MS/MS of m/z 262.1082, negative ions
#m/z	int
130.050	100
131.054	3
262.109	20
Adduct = [M-H]-
Neutral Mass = 263.1158
Formula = C14H17NO4
Groups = carboxylic acid; amide; benzene ring
Smiles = Cc1ccc(CC(=O)NC2CCOC2C(=O)O)cc1
Instrument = Bruker timsTOF Pro 2
Collision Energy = stepped 20/40/60 eV
Ccs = 167.4
